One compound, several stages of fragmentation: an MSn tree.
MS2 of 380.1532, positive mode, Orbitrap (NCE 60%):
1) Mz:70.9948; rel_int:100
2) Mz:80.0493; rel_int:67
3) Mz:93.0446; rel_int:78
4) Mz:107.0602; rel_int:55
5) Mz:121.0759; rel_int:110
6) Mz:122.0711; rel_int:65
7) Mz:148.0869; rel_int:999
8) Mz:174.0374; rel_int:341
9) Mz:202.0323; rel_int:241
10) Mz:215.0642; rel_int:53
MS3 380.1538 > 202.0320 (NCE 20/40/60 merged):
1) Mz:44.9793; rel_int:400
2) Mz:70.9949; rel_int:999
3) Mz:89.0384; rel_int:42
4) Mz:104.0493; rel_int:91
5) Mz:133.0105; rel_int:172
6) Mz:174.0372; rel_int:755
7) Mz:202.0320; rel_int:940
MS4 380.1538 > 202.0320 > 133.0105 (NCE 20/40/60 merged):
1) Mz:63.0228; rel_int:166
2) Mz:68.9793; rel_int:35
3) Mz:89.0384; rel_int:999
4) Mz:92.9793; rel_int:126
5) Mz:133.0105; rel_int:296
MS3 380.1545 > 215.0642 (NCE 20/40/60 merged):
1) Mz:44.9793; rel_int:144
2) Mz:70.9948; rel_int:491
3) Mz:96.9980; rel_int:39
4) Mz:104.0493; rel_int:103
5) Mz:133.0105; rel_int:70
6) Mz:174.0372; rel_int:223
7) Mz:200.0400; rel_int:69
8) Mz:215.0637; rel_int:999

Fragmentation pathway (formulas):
C20H22N5OS+ -(C9H14N4)-> C11H8NOS+
C20H22N5OS+ -(C8H11N3O)-> C12H11N2S+
Adduct: [M+H]+. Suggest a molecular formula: C20H21N5OS. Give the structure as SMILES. Cc1ccc(N2CC(N(C)C(=O)c3sc(-c4ccccc4)nc3C)C2)nn1.
